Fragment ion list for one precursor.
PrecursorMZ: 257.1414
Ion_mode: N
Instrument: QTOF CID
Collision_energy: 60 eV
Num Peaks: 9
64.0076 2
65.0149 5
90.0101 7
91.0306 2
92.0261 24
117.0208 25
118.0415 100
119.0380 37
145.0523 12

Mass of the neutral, [M-H]- basis: 257.1414 + 1.0073 = 258.1487 Da
Mass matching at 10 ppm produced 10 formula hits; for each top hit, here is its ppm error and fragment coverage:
C14H18N4O +2.4 ppm, 100%
C12H23N2O2P -4.0 ppm, 100%
C13H23ClN2O -4.7 ppm, 99%
Tie-break: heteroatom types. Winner C14H18N4O (+2.4 ppm, RDBE 8); runner-up C12H23N2O2P needs more element kinds.
Identify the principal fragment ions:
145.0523 C7H5N4-, loss of C7H12O
119.0380 C5H3N4-, loss of C9H14O
118.0415 C6H4N3-, loss of C8H13NO
117.0208 C5HN4-, loss of C9H16O
92.0261 C4H2N3-, loss of C10H15NO
90.0101 C4N3-, loss of C10H17NO
Compound: N#Cc1cnc(NC2CCOC3(CCCC3)C2)cn1; Formula: C14H18N4O
